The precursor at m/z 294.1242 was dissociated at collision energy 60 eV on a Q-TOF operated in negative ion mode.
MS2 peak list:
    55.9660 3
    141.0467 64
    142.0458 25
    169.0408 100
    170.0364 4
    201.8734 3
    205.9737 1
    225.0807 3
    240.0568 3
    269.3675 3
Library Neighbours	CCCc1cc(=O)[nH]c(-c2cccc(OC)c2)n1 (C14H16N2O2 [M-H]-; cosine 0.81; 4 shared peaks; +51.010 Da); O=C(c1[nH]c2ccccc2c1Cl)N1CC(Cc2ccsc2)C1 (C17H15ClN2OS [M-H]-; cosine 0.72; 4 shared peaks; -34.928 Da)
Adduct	[M-H]-
Formula	C17H17N3O2
Precursor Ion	C17H16N3O2-
Groups	amide; nitrile; benzene ring; pyridine
Smiles	N#Cc1cn(CC(=O)NC2CCCC2)c(=O)c2ccccc12
Name	2-(4-cyano-1-oxo-1,2-dihydroisoquinolin-2-yl)-N-cyclopentylacetamide
